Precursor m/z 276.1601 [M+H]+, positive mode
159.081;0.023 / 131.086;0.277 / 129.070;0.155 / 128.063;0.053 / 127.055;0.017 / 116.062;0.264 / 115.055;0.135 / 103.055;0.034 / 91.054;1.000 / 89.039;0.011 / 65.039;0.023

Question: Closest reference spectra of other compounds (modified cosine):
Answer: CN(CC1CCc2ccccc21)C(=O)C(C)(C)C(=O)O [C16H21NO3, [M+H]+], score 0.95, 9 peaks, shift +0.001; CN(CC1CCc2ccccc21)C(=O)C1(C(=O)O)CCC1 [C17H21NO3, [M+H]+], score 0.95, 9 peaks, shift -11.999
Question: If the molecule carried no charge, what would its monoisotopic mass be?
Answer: 275.1521
Question: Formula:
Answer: C16H21NO3
Question: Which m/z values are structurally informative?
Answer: 91.054 = benzyl/tropylium
Question: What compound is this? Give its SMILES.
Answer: C1(O)CN(C(=O)c2cccc3c2CCCC3)CC1CO
Question: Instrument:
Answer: Bruker timsTOF Pro 2
Question: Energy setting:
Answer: 60 eV
Question: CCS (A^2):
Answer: 163.9
